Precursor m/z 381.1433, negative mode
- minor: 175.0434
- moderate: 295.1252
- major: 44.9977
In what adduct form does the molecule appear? [M+HCOO]-. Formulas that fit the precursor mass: C18H19F3N2O (+0.4 ppm), C16H16N8O (+1.2 ppm), C15H29ClN2S2 (-2.9 ppm), C15H21ClN6O (-4.3 ppm), C16H24F3O2P (-4.5 ppm); 25 CHNOPSFCl formulas within 5 ppm. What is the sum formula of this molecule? C18H19F3N2O. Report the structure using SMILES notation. NC(CNC(=O)CC(c1ccccc1)C(F)(F)F)c1ccccc1. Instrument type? Orbitrap ID-X. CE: 20% (normalized).
